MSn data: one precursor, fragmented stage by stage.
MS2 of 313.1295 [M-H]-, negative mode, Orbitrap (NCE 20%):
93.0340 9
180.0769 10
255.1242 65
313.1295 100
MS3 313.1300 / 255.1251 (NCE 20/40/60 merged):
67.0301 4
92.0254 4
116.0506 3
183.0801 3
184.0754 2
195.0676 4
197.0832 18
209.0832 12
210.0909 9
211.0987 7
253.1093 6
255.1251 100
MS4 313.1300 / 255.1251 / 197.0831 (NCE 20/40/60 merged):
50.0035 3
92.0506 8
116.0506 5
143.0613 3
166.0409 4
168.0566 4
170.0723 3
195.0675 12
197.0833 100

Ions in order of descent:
C16H17N4O3-, minus C2H2O2 gives C14H15N4O-, minus C3H6O gives C11H9N4-
FORMULA	C16H18N4O3
NAME	N-[2-(MORPHOLIN-4-YL)PYRIMIDIN-5-YL]-2-PHENOXYACETAMIDE
SMILES	O=C(COc1ccccc1)Nc1cnc(N2CCOCC2)nc1
